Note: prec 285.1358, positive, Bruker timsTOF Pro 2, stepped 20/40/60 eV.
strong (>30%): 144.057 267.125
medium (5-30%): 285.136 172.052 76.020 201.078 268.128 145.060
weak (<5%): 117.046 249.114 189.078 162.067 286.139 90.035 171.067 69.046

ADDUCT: [M+H]+
NEUTRAL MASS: 284.1273
PRECURSOR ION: C15H17N4O2+
FRAGMENTS: 267.125 C15H15N4O+, 172.052 C9H6N3O+, 144.057 C8H6N3+
NEUTRAL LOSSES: H2O (water) to 267.125
FORMULA: C15H16N4O2
RDBE: 10
GROUPS: amide, alcohol, pyridine, pyrrolidine, pyrazole
SMILES: O=C(c1cc(-n2cccn2)ccn1)N1CC(O)C2(CC2)C1
